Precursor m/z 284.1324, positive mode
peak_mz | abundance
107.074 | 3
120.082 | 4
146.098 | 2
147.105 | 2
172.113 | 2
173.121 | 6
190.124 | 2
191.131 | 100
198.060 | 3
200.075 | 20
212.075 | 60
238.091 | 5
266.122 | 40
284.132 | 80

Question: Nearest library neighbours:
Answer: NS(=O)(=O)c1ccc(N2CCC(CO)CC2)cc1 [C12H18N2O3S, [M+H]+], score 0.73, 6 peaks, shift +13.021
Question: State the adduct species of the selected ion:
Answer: [M+H]+
Question: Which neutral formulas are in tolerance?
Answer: C14H21NO3S (+3.2 ppm), C12H18FN5S (-5.5 ppm), C15H14FN5 (+6.4 ppm); 19 CHNOPSFCl formulas within 10 ppm
Question: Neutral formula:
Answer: C14H21NO3S
Question: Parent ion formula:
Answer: C14H22NO3S+
Question: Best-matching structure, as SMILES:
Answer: O=S(=O)(CC)c1ccc(N(C)CC2CCOC2)cc1
Question: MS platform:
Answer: Bruker timsTOF Pro 2
Question: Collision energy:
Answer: 20 eV
Question: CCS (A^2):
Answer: 168.7
